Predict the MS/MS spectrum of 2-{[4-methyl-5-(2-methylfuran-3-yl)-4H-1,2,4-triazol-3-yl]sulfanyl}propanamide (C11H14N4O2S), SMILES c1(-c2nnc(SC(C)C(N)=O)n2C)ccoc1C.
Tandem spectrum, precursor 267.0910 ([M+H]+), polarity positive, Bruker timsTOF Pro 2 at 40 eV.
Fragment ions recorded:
96.0448 (136); 108.0452 (999); 109.0292 (699); 122.0605 (219); 149.0712 (85); 164.0823 (81) = C8H10N3O+; 196.0546 (956) = C8H10N3OS+; 222.0700 (182) = C10H12N3OS+
CCS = 157.3
